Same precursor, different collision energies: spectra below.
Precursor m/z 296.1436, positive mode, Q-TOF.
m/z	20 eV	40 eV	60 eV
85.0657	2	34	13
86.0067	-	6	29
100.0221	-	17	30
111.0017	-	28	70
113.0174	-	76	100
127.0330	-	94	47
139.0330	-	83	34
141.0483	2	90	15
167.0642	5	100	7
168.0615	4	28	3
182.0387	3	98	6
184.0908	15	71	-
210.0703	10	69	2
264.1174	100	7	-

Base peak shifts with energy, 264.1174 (C13H18N3OS+) first, then 113.0174 (C4H5N2S+) at the top of the ramp.
ADDUCT	[M+H]+
FRAGMENTS	264.1174 C13H18N3OS+; 210.0703 C9H12N3OS+; 184.0908 C8H14N3S+; 182.0387 C7H8N3OS+; 168.0615 C7H10N3S+; 167.0642 C8H11N2S+; 141.0483 C6H9N2S+; 139.0330 C6H7N2S+
FORMULA	C14H21N3O2S
SMILES	COC(C(=O)N1CCCN(c2nccs2)CC1)C1CC1
